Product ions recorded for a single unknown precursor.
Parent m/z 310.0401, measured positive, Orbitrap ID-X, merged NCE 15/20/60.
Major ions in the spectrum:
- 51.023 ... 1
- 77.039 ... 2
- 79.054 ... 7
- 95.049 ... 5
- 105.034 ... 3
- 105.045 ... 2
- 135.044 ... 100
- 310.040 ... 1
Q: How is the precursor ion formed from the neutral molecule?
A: [M+H]+
Q: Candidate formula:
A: C15H13Cl2NO2
Q: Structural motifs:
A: secondary amine; benzene ring; aryl chloride
Q: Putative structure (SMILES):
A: Clc1cccc(CNCc2ccc3c(c2)OCO3)c1Cl
